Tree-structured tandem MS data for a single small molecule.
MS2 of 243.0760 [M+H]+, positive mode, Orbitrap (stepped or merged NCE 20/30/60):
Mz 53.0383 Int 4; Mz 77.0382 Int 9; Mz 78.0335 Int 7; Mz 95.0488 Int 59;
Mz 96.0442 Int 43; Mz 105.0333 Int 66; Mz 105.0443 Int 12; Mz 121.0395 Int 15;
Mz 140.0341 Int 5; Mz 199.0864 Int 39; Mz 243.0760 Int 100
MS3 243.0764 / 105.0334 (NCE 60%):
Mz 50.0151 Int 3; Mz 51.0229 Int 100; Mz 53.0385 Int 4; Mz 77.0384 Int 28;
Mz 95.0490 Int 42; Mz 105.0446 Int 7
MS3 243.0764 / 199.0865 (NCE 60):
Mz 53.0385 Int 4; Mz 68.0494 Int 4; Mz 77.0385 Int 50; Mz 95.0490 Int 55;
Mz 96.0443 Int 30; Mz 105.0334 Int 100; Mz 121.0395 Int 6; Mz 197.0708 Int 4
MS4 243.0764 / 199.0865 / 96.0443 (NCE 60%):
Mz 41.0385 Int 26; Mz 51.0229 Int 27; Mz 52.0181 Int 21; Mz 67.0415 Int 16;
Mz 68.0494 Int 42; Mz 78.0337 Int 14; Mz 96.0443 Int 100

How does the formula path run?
C13H11N2O3+, minus C6H6N2O2 gives C7H5O+
C13H11N2O3+, minus CO2 gives C12H11N2O+, minus C7H5N gives C5H6NO+
Formula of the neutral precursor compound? C13H10N2O3. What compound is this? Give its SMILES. O=C(Nc1cnccc1C(=O)O)c1ccccc1.
